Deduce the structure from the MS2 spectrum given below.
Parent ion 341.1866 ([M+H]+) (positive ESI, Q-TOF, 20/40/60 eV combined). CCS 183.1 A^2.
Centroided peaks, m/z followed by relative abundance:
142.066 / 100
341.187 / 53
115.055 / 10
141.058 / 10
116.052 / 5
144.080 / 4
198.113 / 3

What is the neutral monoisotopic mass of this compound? 340.1787
Which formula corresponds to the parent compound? C20H24N2O3
Rings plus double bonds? 10
Functional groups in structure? carboxylic acid, tertiary amine, benzene ring, pyridine, piperidine
Propose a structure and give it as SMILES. O=C(O)C1CCOC1C1CCN(Cc2ccc3ncccc3c2)CC1
